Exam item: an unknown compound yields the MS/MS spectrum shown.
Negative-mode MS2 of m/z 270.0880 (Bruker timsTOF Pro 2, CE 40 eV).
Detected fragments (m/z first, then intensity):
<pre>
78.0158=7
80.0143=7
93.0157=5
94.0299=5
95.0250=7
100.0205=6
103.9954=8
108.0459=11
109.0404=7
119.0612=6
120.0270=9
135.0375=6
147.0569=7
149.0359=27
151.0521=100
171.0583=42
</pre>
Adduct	[M-H]-
Formula	C9H13F4N3O2
Smiles	NC(=O)C1CC(F)CN1CC(=O)NCC(F)(F)F
Name	(2S,4R)-4-fluoro-1-{[(2,2,2-trifluoroethyl)carbamoyl]methyl}pyrrolidine-2-carboxamide
